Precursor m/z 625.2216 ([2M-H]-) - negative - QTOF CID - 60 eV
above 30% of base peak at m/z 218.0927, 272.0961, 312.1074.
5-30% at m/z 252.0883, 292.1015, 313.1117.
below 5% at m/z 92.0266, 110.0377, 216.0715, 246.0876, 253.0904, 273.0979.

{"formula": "C13H14F3N5O", "fragments": "312.1074 C13H13F3N5O-, 292.1015 C13H12F2N5O-", "smiles": "C1(c2ncc(C(F)(F)F)[nH]2)CCCN(C(=O)c2cc[nH]n2)C1"}
